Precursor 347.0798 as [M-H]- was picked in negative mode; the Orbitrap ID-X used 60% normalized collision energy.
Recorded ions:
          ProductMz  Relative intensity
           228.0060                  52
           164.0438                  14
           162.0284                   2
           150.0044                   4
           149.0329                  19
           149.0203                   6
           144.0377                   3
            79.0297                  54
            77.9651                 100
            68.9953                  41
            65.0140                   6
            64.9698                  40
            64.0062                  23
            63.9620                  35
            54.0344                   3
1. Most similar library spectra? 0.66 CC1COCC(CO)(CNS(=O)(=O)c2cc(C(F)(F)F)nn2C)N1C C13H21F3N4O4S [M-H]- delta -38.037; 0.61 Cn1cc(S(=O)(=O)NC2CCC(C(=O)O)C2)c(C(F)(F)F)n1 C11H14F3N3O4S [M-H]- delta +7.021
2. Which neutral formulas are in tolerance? C13H15F3N4O2S (+0.8 ppm), C11H18ClN6O3P (+1.2 ppm), C12H17ClF4N2O3 (+2.0 ppm), C12H19F3O6S (+4.7 ppm); 50 CHNOPSFCl formulas within 5 ppm
3. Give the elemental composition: C13H15F3N4O2S
4. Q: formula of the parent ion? C13H14F3N4O2S-
5. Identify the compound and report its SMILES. Cn1nc(C(F)(F)F)cc1S(=O)(=O)NCCCc1ccccn1
